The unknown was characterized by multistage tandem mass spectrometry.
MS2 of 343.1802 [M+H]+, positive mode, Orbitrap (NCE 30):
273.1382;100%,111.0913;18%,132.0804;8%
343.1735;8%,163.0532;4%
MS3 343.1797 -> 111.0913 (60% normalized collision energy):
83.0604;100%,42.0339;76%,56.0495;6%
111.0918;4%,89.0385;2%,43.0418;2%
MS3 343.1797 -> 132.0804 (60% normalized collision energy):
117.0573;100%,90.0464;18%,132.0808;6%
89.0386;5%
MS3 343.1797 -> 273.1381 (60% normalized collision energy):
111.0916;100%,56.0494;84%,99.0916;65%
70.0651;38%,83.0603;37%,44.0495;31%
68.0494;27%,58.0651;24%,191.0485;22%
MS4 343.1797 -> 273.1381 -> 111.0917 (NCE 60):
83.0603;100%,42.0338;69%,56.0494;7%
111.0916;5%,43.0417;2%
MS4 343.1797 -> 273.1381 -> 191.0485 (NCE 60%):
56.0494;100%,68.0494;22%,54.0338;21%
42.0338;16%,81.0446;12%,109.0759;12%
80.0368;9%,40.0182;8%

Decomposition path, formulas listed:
C15H27N4O3S+ -(C9H16N2O3S)-> C6H11N2+
C15H27N4O3S+ -(C4H6O)-> C11H21N4O2S+ -(C5H10N2O2S)-> C6H11N2+
Q: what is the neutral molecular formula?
C15H26N4O3S
Enter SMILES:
CCn1cc(S(=O)(=O)N2CCCN(C(=O)C(C)C)CC2)nc1C
Identify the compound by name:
1-{4-[(1-ethyl-2-methyl-1H-imidazol-4-yl)sulfonyl]-1,4-diazepan-1-yl}-2-methylpropan-1-one
